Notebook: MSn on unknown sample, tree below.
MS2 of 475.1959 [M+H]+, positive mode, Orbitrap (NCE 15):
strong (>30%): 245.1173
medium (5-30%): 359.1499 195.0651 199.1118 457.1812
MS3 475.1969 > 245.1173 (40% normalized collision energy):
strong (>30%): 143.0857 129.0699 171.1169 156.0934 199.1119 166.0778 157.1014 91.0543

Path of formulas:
C25H31O9+ -(C10H14O6)-> C15H17O3+
1. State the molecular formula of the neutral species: C25H30O9
2. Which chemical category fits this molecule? Prenol lipids / Terpene lactones
3. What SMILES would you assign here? C=C1CC(OC(=O)C(=CCO)COC(=O)C(C)=CCO)C2C(=C)C(=O)OC2C2C(C)C(=O)CC12
